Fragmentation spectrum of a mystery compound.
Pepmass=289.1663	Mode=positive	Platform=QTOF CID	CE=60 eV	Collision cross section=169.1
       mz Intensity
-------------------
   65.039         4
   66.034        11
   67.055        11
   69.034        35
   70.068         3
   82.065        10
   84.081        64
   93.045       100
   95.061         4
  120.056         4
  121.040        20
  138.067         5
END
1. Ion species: [M+H]+
2. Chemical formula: C15H20N4O2
3. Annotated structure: Cc1cnc(C(=O)NC2CCN(C(=O)C3CC3)CC2)cn1
